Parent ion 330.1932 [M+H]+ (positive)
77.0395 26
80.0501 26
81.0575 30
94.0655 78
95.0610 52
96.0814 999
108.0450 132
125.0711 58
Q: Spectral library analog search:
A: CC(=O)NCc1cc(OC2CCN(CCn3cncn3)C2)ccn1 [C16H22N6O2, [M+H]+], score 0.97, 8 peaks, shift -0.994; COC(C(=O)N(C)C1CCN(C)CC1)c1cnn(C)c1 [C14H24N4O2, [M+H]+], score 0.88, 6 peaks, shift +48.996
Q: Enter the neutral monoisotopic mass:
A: 329.1852
Q: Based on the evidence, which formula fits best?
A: C17H23N5O2
Q: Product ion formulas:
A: 125.0711 C6H9N2O+; 108.0450 C6H6NO+; 96.0814 C6H10N+; 95.0610 C5H7N2+; 94.0655 C6H8N+
Q: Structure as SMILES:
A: CC(=O)NCc1cc(OC2CCN(CCn3cccn3)C2)ccn1
Q: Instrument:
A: Bruker timsTOF Pro 2
Q: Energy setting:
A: 60 eV
Q: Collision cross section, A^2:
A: 172.0
